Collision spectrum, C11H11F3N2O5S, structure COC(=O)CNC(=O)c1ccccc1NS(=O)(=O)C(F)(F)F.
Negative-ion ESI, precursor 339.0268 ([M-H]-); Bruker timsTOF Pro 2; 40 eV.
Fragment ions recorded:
68.9969 13% = CF3-
82.9613 75%
130.0531 3%
132.9578 100% = CF3O2S-
145.0412 48% = C8H5N2O-
147.0565 18% = C8H7N2O-
174.0433 3% = C9H6N2O2-
175.0510 2% = C9H7N2O2-
191.0459 8%
206.0694 5% = C10H10N2O3-
339.0283 3% = C11H10F3N2O5S-
CCS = 162.1
